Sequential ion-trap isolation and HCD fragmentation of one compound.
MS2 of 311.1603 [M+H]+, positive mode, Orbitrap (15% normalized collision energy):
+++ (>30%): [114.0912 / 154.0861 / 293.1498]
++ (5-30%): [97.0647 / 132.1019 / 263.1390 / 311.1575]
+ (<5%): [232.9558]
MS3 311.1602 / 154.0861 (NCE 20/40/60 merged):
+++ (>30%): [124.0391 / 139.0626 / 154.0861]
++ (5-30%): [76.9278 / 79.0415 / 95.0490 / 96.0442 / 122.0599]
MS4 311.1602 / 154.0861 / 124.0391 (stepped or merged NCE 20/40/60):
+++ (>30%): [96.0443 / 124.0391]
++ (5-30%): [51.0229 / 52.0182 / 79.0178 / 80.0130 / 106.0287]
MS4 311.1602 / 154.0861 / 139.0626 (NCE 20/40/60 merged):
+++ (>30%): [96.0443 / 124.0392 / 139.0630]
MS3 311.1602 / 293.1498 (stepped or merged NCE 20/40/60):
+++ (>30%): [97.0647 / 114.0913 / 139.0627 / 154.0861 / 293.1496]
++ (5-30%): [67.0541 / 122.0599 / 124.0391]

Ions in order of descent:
C15H23N2O5+, minus C7H11NO3 gives C8H12NO2+, minus C2H6 gives C6H6NO2+
C15H23N2O5+, minus C7H11NO3 gives C8H12NO2+, minus CH3 gives C7H9NO2+
C15H23N2O5+, minus H2O gives C15H21N2O4+
1. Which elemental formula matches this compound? C15H22N2O5
2. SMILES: COc1ccc(NC(=O)NCC2(O)CCOCC2)c(OC)c1
